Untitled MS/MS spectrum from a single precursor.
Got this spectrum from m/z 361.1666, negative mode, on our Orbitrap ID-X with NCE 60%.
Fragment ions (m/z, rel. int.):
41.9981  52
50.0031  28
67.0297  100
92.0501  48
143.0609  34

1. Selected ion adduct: [M-H]-
2. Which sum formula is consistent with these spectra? C21H22N4O2
3. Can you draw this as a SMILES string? Cc1cc(C)cc(C(=O)NCC(=O)NCc2ccccc2-n2ccnc2)c1
